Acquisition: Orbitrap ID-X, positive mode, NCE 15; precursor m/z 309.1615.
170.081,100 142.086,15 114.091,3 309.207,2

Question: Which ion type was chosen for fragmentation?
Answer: [M+H]+
Question: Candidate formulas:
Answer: C9H21FN8OS (-0.3 ppm), C16H21FN2O3 (+2.0 ppm), C12H20N8S (+3.4 ppm); 12 CHNOPSFCl formulas within 5 ppm
Question: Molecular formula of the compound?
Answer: C16H21FN2O3
Question: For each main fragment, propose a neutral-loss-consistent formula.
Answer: 170.081 C8H12NO3+, 142.086 C7H12NO2+
Question: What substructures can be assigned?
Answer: amide, lactam, alcohol, benzene ring, aryl fluoride
Question: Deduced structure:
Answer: Cc1ccc(CNC(=O)CN2CCCCC(O)C2=O)cc1F
